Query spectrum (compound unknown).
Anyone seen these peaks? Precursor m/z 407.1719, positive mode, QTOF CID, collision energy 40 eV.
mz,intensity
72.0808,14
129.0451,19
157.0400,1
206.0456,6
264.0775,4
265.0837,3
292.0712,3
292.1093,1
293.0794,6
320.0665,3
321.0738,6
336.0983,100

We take [M+H]+, so the intact neutral weighs 407.1719 - 1.0073 = 406.1646 Da.
With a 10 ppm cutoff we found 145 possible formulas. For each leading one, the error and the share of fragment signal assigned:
C15H22N10O2S -0.4 ppm, 95%
C22H22N4O4 +1.3 ppm, 100%
C23H18N8 -2.0 ppm, 96%
Flag: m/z 264.0775 has no C23H18N8-derived formula; C22H22N4O4 gives C15H10N3O2+.
Best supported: C22H22N4O4, mass error +1.3 ppm, RDBE 14.
Proposed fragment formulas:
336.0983 C18H14N3O4+, loss of pyrrolidine (C4H9N)
264.0775 C15H10N3O2+, loss of C7H13NO2
206.0456 C10H8NO4+, loss of C12H15N3
129.0451 C8H5N2+, loss of C14H18N2O4
72.0808 C4H10N+, loss of C18H13N3O4
Fragment-to-structure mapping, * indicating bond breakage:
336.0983 *C(=O)c1cc(OC)c(OC)cc1NC(=O)c1cnc2ccccc2n1
206.0456 *C(=O)Nc1cc(OC)c(OC)cc1C(*)=O
129.0451 *c1cnc2ccccc2n1
72.0808 *N1CCCC1
With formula C22H22N4O4, the structure that explains the spectrum is COc1cc(NC(=O)c2cnc3ccccc3n2)c(C(=O)N2CCCC2)cc1OC.
